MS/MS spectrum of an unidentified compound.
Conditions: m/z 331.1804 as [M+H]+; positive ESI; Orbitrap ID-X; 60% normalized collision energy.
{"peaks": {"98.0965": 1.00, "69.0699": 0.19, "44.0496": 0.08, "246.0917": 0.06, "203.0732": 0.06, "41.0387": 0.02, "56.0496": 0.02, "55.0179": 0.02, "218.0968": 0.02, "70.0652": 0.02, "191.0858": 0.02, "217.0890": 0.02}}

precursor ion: C22H23N2O+
fragments: 98.0965 C6H12N+; 69.0699 C5H9+; 44.0496 C2H6N+
formula: C22H22N2O
rdbe: 13
groups: tertiary amine, nitrile, benzene ring, pyrrolidine, furan
smiles: CC1CCCN1CCc1cc2cc(-c3ccc(C#N)cc3)ccc2o1
